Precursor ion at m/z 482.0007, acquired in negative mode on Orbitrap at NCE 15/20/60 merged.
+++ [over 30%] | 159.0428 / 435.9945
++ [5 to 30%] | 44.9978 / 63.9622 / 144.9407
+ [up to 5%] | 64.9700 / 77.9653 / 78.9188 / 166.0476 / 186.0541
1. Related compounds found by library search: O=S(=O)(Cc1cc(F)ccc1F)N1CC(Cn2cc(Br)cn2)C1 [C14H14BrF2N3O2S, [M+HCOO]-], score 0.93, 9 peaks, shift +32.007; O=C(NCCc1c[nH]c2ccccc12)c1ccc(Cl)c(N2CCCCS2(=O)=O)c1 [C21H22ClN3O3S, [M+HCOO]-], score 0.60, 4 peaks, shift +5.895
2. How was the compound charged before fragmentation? [M+HCOO]-
3. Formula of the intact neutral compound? C15H15BrF3N3O2S
4. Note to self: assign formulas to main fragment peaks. 435.9945 C15H14BrF3N3O2S-; 159.0428 C8H6F3-; 144.9407 C3H2BrN2-
5. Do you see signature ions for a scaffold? 78.9188 = bromide
6. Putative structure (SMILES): O=S(=O)(Cc1ccc(C(F)(F)F)cc1)N1CC(Cn2cc(Br)cn2)C1
